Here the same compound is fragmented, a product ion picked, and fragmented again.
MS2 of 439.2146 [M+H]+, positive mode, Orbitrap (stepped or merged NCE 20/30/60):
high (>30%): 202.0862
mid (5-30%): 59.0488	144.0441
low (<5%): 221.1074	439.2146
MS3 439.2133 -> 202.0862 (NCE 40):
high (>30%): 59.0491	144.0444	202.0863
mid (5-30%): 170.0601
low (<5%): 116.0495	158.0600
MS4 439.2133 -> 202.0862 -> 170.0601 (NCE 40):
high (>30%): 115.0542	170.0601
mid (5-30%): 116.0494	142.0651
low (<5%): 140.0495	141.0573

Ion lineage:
C27H27N4O2+ -(C15H15N3)-> C12H12NO2+ -(CH4O)-> C11H8NO+
formula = C27H26N4O2
smiles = COCCn1cc(C(=O)NC(Cc2ccccc2)c2nc3ccccc3[nH]2)c2ccccc21
